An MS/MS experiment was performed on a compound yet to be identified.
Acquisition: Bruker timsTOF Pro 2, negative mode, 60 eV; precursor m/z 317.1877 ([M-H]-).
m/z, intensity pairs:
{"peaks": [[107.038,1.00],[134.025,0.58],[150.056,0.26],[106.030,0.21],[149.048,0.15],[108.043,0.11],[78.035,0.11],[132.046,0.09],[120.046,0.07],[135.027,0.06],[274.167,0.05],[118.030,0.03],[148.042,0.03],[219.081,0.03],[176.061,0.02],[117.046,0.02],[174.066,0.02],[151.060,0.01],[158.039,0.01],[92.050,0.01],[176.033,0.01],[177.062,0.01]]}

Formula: C18H26N2O3
Smiles: CC(=O)Nc1ccc(O)c(C(=O)N2CCCC2CCC(C)C)c1
